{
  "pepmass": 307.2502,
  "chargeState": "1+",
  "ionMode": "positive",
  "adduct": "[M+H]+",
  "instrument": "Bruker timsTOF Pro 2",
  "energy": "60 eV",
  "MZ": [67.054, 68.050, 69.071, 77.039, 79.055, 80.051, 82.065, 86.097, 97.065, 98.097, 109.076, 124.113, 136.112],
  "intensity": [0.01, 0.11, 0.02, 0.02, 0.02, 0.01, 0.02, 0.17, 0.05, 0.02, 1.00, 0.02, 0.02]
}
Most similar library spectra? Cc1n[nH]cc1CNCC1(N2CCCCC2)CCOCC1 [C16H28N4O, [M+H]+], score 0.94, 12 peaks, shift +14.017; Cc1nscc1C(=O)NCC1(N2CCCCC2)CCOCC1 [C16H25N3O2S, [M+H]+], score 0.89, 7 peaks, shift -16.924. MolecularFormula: C17H30N4O. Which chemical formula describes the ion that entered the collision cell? C17H31N4O+. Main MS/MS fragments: 109.076 C6H9N2+; 97.065 C6H9O+; 86.097 C5H12N+; 68.050 C4H6N+. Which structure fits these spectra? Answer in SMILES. Cc1n[nH]c(C)c1CNCC1(N2CCCCC2)CCOCC1.
